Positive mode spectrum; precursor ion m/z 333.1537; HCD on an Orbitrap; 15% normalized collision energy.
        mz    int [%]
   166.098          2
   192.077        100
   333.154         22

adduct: [M+H]+
candidate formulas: C14H19F3N4O2 (+1.2 ppm), C17H21FN4S (-2.0 ppm), C11H21ClN8O2 (-3.5 ppm); 24 CHNOPSFCl formulas within 5 ppm
formula: C14H19F3N4O2
smiles: CC(C)C(NC(=O)N1CCc2c(ncn(C)c2=O)C1)C(F)(F)F
